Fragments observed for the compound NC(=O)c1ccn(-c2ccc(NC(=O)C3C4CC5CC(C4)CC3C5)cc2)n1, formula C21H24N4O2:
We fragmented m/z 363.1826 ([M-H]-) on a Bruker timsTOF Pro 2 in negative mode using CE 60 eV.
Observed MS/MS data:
<pre>
> 157.0644,100.0
> 184.0518,98.3
> 320.1777,71.8
> 201.0785,50.4
> 363.1840,49.7
> 158.0717,43.0
> 133.0405,12.1
> 279.1503,10.0
> 269.1664,9.4
> 293.1669,9.1
> 117.0450,6.5
> 131.0608,4.1
</pre>
